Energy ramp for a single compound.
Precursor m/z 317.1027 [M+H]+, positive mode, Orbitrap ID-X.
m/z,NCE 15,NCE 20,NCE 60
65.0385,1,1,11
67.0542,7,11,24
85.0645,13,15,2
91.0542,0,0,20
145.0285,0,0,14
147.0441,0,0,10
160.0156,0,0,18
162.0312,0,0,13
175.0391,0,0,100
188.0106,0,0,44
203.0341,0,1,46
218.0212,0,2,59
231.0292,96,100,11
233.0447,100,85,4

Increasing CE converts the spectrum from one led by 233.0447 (C12H9O5+) to one led by 175.0391 (C10H7O3+).
Formula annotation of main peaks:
233.0447 C12H9O5+, 231.0292 C12H7O5+, 218.0212 C11H6O5+, 203.0341 C11H7O4+, 188.0106 C10H4O4+, 175.0391 C10H7O3+, 85.0645 C5H9O+, 67.0542 C5H7+
Give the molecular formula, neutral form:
C17H16O6
Chemical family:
Phenylpropanoids and polyketides > Coumarins and derivatives > Furanocoumarins
Natural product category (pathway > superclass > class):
Shikimates and Phenylpropanoids / Coumarins / Furocoumarins
Which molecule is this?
Byakangelicol
In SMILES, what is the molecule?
COc1c2ccoc2c(OCC2OC2(C)C)c2oc(=O)ccc12
Source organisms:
Angelica dahurica, Angelica pubescens, Angelica pachycarpa and 3 more
